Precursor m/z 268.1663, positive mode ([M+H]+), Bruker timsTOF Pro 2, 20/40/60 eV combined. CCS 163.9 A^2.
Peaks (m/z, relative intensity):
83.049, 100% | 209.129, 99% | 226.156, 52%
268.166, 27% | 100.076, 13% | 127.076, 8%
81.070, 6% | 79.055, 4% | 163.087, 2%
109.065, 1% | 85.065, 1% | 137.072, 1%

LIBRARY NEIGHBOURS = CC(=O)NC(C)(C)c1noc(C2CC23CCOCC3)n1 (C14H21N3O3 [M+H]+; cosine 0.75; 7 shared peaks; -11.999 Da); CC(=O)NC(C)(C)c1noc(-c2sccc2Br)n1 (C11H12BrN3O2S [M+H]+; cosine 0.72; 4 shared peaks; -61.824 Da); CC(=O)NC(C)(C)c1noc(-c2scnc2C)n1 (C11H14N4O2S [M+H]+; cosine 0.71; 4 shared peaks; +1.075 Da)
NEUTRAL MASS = 267.1583
CANDIDATE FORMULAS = C13H21N3O3 (+2.7 ppm), C12H26ClNO3 (-4.1 ppm), C13H21F4N (-7.4 ppm), C13H24ClF2N (+9.3 ppm); 11 CHNOPSFCl formulas within 10 ppm
FORMULA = C13H21N3O3
SMILES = CC(=O)NC(C)(C)c1noc(CC2CCOCC2)n1
NAME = N-(2-{5-[(oxan-4-yl)methyl]-1,2,4-oxadiazol-3-yl}propan-2-yl)acetamide
